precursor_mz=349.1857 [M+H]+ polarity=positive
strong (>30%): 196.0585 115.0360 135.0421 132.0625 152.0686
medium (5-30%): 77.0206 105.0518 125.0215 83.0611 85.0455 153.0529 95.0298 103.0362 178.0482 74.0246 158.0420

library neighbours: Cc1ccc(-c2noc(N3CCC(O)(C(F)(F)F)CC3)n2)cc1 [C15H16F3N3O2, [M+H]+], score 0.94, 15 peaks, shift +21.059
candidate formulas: C15H23F3N4O2 (+3.2 ppm), C10H24ClF3N8 (+5.7 ppm), C8H20F4N10O (+7.6 ppm), C20H23F3N2 (-8.4 ppm); 41 CHNOPSFCl formulas within 10 ppm
formula: C15H23F3N4O2
rdbe: 5
smiles: Cc1nccn1CC(C)CNC(=O)N1CCC(O)(C(F)(F)F)CC1
instrument: Bruker timsTOF Pro 2
collision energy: 60 eV
ccs: 181.3
